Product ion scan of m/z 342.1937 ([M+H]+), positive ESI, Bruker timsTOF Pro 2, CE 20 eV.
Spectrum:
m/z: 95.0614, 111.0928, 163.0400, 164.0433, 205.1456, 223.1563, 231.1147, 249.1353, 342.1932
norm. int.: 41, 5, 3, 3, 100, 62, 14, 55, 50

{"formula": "C18H23N5O2", "rdbe": "10", "groups": "amide; urea; benzene ring; piperidine; pyrazole", "smiles": "Cc1cc(CNC(=O)C2CCCN(C(=O)Nc3ccccc3)C2)[nH]n1"}
